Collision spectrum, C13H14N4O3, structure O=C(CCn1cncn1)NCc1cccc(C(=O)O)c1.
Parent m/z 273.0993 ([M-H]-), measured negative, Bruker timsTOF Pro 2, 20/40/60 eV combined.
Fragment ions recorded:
ms2:
- mz: 68.0246
  intensity: 24
  ion: "C2H2N3-"
- mz: 160.0756
  intensity: 50
  ion: "C10H10NO-"
- mz: 191.0158
  intensity: 10
- mz: 204.0678
  intensity: 100
  ion: "C11H10NO3-"
